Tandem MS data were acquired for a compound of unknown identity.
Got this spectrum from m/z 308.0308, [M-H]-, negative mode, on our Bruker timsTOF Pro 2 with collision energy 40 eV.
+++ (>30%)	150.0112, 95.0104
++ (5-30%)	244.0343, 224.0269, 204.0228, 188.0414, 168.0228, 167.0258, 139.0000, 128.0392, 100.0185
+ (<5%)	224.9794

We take [M-H]-, so the intact neutral weighs 308.0308 + 1.0073 = 309.0381 Da.
The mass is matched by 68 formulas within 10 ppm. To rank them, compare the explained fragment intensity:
C13H9F2N3O2S -0.9 ppm, 100%
C10H7F4N3O4 +2.6 ppm, 100%
C12H11ClF3NO3 +0.4 ppm, 99%
The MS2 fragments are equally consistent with C12H11ClF3NO3 and with C10H7F4N3O4; C12H11ClF3NO3 is the formula (+0.4 ppm, RDBE 6).
With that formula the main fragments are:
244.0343 C11H9ClF2NO-, loss of CHFO2
224.0269 C11H8ClFNO-, loss of CH2F2O2
167.0258 C9H8ClO-, loss of C3H2F3NO2
150.0112 C8H5ClN-, loss of C4H5F3O3
95.0104 C3H2F3-, loss of C9H8ClNO3
Likely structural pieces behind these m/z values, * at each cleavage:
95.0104 *CC(*)C(F)(F)F
On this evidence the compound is 3-[(2-chloro-3-methylphenyl)formamido]-4,4,4-trifluorobutanoic acid (C12H11ClF3NO3), SMILES Cc1cccc(C(=O)NC(CC(=O)O)C(F)(F)F)c1Cl.
